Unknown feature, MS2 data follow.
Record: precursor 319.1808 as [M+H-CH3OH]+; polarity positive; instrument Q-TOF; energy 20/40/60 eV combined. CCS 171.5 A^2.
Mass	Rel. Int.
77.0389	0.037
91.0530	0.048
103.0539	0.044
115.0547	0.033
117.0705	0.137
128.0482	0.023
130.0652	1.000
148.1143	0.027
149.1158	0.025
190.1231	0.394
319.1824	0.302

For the [M+H-CH3OH]+ case the neutral comes to 319.1808 + 31.0189 = 350.1997 Da.
10 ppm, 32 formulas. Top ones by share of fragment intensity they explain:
C22H26N2O2 +0.9 ppm, 95%
C12H24F2N8O2 +2.0 ppm, 40%
C19H27FN2O3 -2.4 ppm, 95%
C15H23FN8O +5.3 ppm, 97%
C19H30N2O2S -8.7 ppm, 95%
Coverage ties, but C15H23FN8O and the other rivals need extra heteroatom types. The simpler C22H26N2O2 is right (+0.9 ppm; RDBE 11).
Fragments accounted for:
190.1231 C12H16NO+, loss of C9H7N
130.0652 C9H8N+, loss of C12H15NO; indolylmethyl (quinolinium)
117.0705 C9H9+, loss of C12H14N2O
115.0547 C9H7+, loss of C12H16N2O
103.0539 C8H7+, loss of C13H16N2O
91.0530 C7H7+, loss of C14H16N2O; benzyl/tropylium
77.0389 C6H5+, loss of C15H18N2O; phenyl
Which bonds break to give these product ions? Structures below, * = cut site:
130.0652 *Cc1c[nH]c2ccccc12
117.0705 *CC(*)Cc1ccccc1
115.0547 *CC(*)Cc1ccccc1
103.0539 *C(*)Cc1ccccc1
The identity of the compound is COCC(Cc1ccccc1)N(C)C(=O)CCc1c[nH]c2ccccc12, formula C22H26N2O2.
